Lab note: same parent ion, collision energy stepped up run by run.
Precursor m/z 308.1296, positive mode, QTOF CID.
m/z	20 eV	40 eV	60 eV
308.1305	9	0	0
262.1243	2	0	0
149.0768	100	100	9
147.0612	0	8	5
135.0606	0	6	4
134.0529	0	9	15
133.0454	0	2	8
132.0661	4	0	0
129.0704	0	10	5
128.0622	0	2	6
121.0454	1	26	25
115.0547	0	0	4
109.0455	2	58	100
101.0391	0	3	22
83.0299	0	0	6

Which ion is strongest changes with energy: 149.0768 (C10H10F+) at the low end, 109.0455 (C7H6F+) at the high end.
{"adduct": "[M+H]+", "formula": "C16H18FNO4", "smiles": "O=C(O)C1CN(C(=O)C2(c3cccc(F)c3)CCC2)CCO1"}
